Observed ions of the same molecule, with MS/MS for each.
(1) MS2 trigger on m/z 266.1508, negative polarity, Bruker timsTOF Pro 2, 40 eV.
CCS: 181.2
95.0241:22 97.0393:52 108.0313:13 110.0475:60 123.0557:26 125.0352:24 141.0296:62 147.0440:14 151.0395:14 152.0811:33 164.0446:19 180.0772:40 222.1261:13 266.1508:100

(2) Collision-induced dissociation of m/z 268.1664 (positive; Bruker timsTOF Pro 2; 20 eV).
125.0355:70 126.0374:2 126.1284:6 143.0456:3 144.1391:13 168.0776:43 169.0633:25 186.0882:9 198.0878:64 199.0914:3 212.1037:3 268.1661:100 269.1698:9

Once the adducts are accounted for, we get 267.1581 from 266.1508 as [M-H]-, 267.1591 from 268.1664 as [M+H]+.
State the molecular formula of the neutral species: C13H21N3O3. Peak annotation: from the [M-H]- precursor, 180.0772 C8H10N3O2-, 152.0811 C7H10N3O-, 125.0352 C5H5N2O2-, 110.0475 C5H6N2O-, 97.0393 C4H5N2O-. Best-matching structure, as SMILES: Cn1nc(C(=O)N2CCOC(C(C)(C)C)C2)cc1O.
